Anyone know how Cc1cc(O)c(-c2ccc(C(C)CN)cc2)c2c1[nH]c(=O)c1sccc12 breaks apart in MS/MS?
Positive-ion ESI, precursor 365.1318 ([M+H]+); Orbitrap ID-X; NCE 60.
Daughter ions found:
-----
202.0321[86.0]
230.0272[38.0]
276.0482[39.6]
277.0561[53.2]
286.0865[55.3]
288.0489[31.3]
290.0641[31.1]
302.0642[54.2]
304.0435[54.2]
305.0510[100.0]
306.0591[50.8]
315.0722[34.2]
315.1262[44.5]
318.0586[41.6]
320.0745[93.9]
334.0902[58.9]
-----
